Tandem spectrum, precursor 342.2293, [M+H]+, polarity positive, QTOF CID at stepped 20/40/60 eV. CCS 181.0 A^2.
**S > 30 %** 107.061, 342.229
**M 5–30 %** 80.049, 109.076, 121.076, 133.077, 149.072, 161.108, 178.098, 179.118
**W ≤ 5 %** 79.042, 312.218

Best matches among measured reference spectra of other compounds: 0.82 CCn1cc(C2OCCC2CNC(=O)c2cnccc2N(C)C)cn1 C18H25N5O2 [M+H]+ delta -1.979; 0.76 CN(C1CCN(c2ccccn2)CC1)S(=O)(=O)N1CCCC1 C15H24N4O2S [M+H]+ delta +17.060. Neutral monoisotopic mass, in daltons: 341.2216. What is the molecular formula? C19H27N5O. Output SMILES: Cc1nn(C)cc1C1OCCC1NC1CCN(c2ccncc2)CC1.
